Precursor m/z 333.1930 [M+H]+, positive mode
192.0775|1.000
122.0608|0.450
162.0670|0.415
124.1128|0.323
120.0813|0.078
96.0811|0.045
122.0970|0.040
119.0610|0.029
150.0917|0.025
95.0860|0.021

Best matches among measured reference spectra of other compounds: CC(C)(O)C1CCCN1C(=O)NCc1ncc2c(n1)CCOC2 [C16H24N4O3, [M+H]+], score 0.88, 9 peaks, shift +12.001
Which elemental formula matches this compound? C17H24N4O3
Tentative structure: O=C(NCc1ncc2c(n1)CCOC2)N1CCCC(O)(C2CC2)C1
MS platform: Bruker timsTOF Pro 2
CE: 40 eV
CCS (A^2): 182.2
